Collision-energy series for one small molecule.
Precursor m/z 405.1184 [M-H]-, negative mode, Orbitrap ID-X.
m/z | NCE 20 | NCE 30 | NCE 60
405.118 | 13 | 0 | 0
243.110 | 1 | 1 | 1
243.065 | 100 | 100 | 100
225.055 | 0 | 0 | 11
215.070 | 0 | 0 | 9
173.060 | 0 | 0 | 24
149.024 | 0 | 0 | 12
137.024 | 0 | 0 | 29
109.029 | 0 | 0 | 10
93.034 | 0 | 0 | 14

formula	C20H22O9
class	Stilbenes / Stilbene glycosides
smiles	OCC1OC(Oc2c(O)cc(O)cc2C=Cc2ccc(O)cc2)C(O)C(O)C1O
